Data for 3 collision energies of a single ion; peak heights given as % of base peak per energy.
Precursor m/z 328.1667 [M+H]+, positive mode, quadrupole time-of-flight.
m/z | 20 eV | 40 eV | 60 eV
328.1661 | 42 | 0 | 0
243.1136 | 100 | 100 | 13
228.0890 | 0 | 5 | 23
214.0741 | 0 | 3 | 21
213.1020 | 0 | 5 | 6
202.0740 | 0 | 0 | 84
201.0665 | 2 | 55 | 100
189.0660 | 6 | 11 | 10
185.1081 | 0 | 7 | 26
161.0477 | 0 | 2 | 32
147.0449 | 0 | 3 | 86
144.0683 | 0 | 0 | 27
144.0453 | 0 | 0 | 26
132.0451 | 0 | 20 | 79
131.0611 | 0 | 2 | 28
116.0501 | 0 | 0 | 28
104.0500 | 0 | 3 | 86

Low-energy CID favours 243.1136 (C14H15N2O2+), whereas high-energy CID favours 201.0665 (C11H9N2O2+).
FORMULA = C18H21N3O3
SMILES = CCCC(NC(=O)C1CC1)c1nc(-c2ccc3c(c2)OCO3)c[nH]1
